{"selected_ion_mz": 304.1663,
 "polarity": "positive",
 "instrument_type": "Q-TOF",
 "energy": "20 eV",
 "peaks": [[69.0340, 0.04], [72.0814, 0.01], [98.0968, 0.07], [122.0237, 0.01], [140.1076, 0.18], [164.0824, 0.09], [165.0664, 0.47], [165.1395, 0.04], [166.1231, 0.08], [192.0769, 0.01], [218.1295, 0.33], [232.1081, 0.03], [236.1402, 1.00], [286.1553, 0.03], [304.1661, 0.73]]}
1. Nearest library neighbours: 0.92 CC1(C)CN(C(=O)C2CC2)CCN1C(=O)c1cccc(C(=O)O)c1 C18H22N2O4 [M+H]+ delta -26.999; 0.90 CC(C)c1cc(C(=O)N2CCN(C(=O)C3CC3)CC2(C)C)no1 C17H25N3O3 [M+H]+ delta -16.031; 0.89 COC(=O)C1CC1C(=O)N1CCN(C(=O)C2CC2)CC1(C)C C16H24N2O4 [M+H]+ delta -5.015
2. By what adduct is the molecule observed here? [M+H]+
3. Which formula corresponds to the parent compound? C16H21N3O3
4. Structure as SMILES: C1CC1C(=O)N1CCN(C(=O)c2cncc(O)c2)C(C)(C)C1
